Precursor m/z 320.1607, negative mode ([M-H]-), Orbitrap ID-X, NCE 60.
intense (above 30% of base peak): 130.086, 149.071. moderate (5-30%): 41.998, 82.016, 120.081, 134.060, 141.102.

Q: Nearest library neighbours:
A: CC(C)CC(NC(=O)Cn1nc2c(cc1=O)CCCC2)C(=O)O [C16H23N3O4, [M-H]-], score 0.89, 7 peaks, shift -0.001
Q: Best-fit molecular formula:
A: C16H23N3O4
Q: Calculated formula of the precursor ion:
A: C16H22N3O4-
Q: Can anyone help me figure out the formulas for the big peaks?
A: 149.071 C8H9N2O-; 134.060 C8H8NO-; 130.086 C6H12NO2-; 41.998 CNO-
Q: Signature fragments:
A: 41.998 = cyanate
Q: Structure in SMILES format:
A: CCC(C)C(NC(=O)Cn1nc2c(cc1=O)CCCC2)C(=O)O
